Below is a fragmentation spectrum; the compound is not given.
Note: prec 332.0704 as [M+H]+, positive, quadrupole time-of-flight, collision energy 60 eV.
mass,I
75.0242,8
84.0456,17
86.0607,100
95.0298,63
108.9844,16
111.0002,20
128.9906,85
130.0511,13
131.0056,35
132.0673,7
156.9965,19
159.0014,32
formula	C14H15ClFNO5
smiles	O=C(O)C1CN(C(=O)CCOc2ccc(F)cc2Cl)CCO1
name	4-[3-(2-chloro-4-fluorophenoxy)propanoyl]morpholine-2-carboxylic acid
